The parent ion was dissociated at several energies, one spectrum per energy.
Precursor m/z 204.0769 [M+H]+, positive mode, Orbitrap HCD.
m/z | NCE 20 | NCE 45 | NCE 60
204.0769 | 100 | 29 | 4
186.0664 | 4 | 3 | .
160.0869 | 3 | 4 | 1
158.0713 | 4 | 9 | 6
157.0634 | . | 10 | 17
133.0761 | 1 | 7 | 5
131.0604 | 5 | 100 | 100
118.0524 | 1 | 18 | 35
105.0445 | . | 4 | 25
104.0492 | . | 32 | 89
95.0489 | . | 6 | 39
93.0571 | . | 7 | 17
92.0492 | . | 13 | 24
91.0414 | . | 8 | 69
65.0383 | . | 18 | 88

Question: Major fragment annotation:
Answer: 157.0634 C9H7N3+
Question: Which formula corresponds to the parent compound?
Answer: C10H9N3O2
Question: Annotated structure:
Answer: O=C(O)c1cc2nccc(C3CC3)n2n1
Question: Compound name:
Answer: 7-cyclopropylpyrazolo[1,5-a]pyrimidine-2-carboxylic acid
